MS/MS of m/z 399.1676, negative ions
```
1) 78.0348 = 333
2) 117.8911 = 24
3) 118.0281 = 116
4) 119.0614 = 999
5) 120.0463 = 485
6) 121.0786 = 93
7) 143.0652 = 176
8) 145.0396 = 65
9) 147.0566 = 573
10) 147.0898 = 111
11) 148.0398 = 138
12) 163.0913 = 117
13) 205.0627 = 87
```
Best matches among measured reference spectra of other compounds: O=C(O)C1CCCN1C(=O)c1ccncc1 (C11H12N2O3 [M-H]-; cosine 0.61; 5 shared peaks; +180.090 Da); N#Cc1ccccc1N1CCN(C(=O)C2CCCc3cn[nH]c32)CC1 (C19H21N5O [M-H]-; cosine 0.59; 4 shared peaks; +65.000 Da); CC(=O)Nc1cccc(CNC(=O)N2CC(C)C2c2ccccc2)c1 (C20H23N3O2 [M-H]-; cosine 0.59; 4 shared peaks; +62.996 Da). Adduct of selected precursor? [M+HCOO]-. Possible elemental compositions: C19H22N4O3 (+0.6 ppm), C12H22N10OS (-1.4 ppm), C14H25F3N4OS (-2.0 ppm), C15H26F3N2O2P (+2.8 ppm); 53 CHNOPSFCl formulas within 10 ppm. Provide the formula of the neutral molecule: C19H22N4O3. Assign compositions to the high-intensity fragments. 147.0566 C8H7N2O-; 120.0463 C7H6NO-; 119.0614 C7H7N2-. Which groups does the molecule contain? amide; urea; benzene ring; pyridine; pyrrolidine. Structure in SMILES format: NC(=O)COc1cccc(CNC(=O)N2CCCC2c2cccnc2)c1. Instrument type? Bruker timsTOF Pro 2. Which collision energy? 60 eV. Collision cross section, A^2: 191.7.
